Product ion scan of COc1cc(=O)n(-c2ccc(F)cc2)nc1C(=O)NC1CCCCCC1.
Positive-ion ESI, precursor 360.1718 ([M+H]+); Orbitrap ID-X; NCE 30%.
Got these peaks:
MZ,intensity
247.0513,999
265.0617,771
264.0778,522
123.0351,277
360.1713,156
55.0541,101
97.1009,83
